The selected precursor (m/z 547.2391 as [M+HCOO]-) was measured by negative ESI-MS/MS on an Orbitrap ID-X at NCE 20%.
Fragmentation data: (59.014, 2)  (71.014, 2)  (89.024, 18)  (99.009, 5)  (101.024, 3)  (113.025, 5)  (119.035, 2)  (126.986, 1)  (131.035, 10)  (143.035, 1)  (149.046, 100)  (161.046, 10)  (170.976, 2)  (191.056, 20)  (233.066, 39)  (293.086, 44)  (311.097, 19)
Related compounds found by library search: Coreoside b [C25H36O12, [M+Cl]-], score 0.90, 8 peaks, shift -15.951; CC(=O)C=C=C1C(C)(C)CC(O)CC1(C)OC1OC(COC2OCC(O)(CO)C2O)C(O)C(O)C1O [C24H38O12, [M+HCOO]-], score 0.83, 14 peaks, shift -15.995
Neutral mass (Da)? 502.2414
Formula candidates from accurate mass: C19H43N4O5PS2 (-0.7 ppm), C24H38O11 (-1.0 ppm), C15H32F2N10O7 (-2.9 ppm), C26H32F2N4O4 (+3.5 ppm); 116 CHNOPSFCl formulas within 5 ppm
Molecular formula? C24H38O11
Unsaturation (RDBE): 6
Which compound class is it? Fatty Acyls / Fatty acyl glycosides
Biosynthetic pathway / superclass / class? Terpenoids / Apocarotenoids / Megastigmanes
Which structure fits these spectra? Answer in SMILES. CC1=CC(=O)CC(C)(C)C1C=CC(C)OC1OC(CO)C(O)C(O)C1OC1OCC(O)(CO)C1O
Library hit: Salvionoside B
